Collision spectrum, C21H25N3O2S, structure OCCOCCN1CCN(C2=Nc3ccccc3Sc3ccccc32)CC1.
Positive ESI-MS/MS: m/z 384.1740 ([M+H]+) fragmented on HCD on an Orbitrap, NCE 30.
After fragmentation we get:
+++ above 30% of base peak: [253.0796 [C15H13N2S+]]
++ 5-30%: [158.1178 [C8H16NO2+] 221.1077 [C15H13N2+] 279.0956 [C17H15N2S+]]
+ below 5%: [384.1746 [C21H26N3O2S+]]
